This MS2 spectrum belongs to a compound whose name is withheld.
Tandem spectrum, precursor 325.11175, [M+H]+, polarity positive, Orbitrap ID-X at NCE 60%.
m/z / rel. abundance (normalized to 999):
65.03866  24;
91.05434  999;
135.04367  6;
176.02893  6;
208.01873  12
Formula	C17H16N4OS
Groups	amide, benzene ring, thiazole
Smiles	s1cc(C(=O)N(CC)Cc2ccccc2)nc1-c1cnccn1
